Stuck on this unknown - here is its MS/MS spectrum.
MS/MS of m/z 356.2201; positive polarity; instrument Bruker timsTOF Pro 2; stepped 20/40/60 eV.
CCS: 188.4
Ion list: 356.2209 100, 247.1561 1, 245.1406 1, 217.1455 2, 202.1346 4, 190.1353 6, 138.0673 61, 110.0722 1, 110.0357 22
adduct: [M+H]+
neutral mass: 355.2121
formula: C18H25N7O
smiles: CCn1nc(C)c(C(=O)N2CC(c3nc(C4CC4)n[nH]3)C(C3CC3)C2)n1
